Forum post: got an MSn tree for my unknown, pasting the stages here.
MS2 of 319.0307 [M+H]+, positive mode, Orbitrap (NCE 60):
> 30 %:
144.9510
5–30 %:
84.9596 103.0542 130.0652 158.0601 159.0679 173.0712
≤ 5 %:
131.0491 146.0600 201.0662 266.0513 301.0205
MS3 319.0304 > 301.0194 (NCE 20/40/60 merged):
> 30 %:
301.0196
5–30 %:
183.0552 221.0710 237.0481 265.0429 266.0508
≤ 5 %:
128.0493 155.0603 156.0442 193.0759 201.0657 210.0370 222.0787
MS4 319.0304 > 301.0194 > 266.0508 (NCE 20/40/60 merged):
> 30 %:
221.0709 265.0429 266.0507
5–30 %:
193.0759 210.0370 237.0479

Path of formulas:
C15H12ClN2O2S+ -(H2O)-> C15H10ClN2OS+ -(Cl)-> C15H10N2OS+
What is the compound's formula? C15H11ClN2O2S. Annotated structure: O=C(NCc1cncc(-c2ccoc2)c1)c1ccc(Cl)s1.
